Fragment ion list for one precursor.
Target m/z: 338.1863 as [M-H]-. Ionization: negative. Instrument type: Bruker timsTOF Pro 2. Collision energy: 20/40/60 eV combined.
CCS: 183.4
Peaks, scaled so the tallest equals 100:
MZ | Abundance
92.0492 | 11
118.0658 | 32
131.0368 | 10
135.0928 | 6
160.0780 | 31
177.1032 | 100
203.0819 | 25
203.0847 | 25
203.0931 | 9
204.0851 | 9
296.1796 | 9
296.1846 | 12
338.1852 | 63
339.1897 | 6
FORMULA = C20H25N3O2
NAME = N-{3-[1-({[1-(2-methylphenyl)ethyl]carbamoyl}amino)ethyl]phenyl}acetamide
SMILES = O=C(C)Nc1cccc(C(C)NC(=O)NC(C)c2ccccc2C)c1
